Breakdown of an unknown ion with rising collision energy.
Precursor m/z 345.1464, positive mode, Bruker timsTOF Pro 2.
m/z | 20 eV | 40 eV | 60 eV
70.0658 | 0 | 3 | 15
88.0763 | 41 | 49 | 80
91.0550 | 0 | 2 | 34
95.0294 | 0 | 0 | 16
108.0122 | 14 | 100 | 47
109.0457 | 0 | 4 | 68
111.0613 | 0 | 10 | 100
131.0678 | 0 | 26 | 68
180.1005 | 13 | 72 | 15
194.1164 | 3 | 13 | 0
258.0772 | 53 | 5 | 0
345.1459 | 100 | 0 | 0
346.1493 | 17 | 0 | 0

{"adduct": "[M+H]+", "formula": "C13H23F3N2O3S", "smiles": "O=S(=O)(CCNC1CCC(C(F)(F)F)CC1)N1CCOCC1"}
